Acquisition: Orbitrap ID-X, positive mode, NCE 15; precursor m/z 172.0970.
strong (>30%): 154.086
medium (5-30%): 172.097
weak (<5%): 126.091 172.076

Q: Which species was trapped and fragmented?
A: [M+H]+
Q: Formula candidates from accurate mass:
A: C8H13NO3 (+1.1 ppm)
Q: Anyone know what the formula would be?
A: C8H13NO3
Q: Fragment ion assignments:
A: 154.086 C8H12NO2+
